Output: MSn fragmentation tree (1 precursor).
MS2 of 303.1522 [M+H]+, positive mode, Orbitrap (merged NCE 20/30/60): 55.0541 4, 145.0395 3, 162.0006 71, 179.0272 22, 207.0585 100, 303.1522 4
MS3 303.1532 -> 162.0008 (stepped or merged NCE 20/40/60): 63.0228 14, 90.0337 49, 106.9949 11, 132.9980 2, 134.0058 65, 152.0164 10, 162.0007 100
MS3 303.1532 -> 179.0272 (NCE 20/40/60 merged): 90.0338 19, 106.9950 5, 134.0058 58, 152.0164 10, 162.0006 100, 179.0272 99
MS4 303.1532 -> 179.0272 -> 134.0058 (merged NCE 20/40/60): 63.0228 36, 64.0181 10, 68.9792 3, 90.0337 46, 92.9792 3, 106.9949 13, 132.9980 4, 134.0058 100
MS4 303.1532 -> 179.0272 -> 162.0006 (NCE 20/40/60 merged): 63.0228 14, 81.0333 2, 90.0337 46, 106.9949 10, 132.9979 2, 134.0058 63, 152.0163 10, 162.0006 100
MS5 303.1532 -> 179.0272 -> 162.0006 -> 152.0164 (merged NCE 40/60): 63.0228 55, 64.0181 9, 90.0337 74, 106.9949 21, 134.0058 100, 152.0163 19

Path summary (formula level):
C17H23N2OS+ -(C9H19N)-> C8H4NOS+
C17H23N2OS+ -(C9H16)-> C8H7N2OS+ -(CH3NO)-> C7H4NS+
C17H23N2OS+ -(C9H16)-> C8H7N2OS+ -(H3N)-> C8H4NOS+
{"formula": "C17H22N2OS", "smiles": "CCSc1nc2ccccc2c(=O)n1C1CCC(C)CC1", "name": "2-(ethylsulfanyl)-3-(4-methylcyclohexyl)-3,4-dihydroquinazolin-4-one"}
